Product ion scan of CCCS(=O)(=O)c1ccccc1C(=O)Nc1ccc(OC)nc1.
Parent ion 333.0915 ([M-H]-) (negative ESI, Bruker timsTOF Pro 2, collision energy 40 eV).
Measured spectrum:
Abundant [> 30 %]: 108.034; 209.028
Less abundant [5–30 %]: 107.018; 130.042; 145.067; 194.003
Low abundance [≤ 5 %]: 63.963; 123.054; 123.059; 135.999; 141.000
